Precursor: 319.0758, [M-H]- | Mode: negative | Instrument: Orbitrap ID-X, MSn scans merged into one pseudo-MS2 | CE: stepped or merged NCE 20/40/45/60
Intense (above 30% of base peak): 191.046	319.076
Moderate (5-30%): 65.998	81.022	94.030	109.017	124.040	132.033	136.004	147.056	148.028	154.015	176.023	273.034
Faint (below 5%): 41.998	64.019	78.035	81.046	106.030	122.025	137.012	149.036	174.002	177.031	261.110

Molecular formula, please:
C15H16N2O4S
Canonical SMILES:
COc1cc(=O)[nH]cc1C(=O)N1CCOC(c2ccsc2)C1
